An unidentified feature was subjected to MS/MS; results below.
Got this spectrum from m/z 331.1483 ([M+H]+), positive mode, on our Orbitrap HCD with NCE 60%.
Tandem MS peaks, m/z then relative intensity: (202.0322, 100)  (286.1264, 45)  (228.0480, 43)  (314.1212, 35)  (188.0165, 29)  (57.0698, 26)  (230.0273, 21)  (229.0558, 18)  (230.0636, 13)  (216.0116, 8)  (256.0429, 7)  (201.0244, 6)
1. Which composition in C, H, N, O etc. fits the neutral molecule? C18H22N2O2S
2. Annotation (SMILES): CC(C)(C)C1CCc2c(sc3c2C(=O)NC(c2ccco2)N3)C1
